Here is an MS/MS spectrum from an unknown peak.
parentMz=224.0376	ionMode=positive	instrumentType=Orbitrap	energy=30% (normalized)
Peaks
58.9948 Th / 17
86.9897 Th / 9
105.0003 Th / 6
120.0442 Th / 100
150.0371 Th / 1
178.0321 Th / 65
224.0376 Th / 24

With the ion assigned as [M+H]+, the free molecule has mass 224.0376 - 1.0073 = 223.0303.
Candidate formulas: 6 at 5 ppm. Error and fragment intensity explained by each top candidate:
C10H9NO3S 0.0 ppm, 100%
C8H11F2NS2 +1.0 ppm, 9%
C8H3F2N5O -1.1 ppm, 0%
C5H10ClN5OS +3.9 ppm, 14%
No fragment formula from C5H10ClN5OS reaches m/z 178.0321, yet C10H9NO3S explains it as C9H8NOS+.
In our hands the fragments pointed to C10H9NO3S: 0.0 ppm, RDBE 7.
Product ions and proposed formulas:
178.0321 C9H8NOS+, loss of formic acid (or H2O + CO) (CH2O2)
120.0442 C7H6NO+, loss of C3H4O2S
105.0003 C3H5O2S+, loss of C7H5NO
86.9897 C3H3OS+, loss of C7H7NO2
58.9948 C2H3S+, loss of C8H7NO3
Natural-product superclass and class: Alkaloids; Serine alkaloids; Thiazole alkaloids
Result: Dihydroaeruginoic acid | C10H9NO3S | O=C(O)C1CSC(c2ccccc2O)=N1
